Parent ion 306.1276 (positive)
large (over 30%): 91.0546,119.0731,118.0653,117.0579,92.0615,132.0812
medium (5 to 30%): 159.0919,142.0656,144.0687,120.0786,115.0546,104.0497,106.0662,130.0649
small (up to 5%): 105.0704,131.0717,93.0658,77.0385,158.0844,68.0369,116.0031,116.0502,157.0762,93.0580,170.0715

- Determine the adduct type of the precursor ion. [M+H-H2O]+
- neutral_monoisotopic_mass: 323.1304
- Candidate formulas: C15H21N3O3S (+1.6 ppm), C13H23F2N3S2 (+2.3 ppm), C10H21F4N3O2S (+5.7 ppm), C11H21N3O8 (-6.1 ppm), C11H17N9OS (+9.9 ppm); 42 CHNOPSFCl formulas within 10 ppm
- Elemental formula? C15H21N3O3S
- Molecular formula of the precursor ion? C15H20N3O2S+
- Peak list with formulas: 119.0731 C8H9N+, 118.0653 C8H8N+, 117.0579 C8H7N+, 104.0497 C7H6N+, 91.0546 C7H7+
- Peaks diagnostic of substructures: 91.0546 = benzyl/tropylium; 77.0385 = phenyl
- What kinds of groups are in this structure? alcohol, aniline nitrogen, sulfonamide, benzene ring, imidazole
- Putative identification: 1-(butan-2-yl)-N-[5-(hydroxymethyl)-2-methylphenyl]-1H-imidazole-4-sulfonamide
- Which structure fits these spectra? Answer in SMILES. C(C)C(C)n1cnc(S(=O)(=O)Nc2cc(CO)ccc2C)c1
- Instrument: Bruker timsTOF Pro 2
- Which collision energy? 60 eV
- CCS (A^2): 170.8
